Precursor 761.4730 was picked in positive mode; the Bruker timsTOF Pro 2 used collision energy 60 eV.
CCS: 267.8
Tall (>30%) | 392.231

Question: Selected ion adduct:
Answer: [2M+Na]+
Question: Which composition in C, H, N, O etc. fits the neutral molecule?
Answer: C22H31N3O2
Question: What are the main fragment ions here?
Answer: 392.231 C22H31N3NaO2+
